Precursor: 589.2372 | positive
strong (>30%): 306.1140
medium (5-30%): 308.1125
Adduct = [2M+Na]+
Neutral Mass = 283.1242
Formula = C14H21NO3S
Fragments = 306.1140 C14H21NNaO3S+
Rdbe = 5
Instrument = Bruker timsTOF Pro 2
Collision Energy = 20 eV
Ccs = 257.1
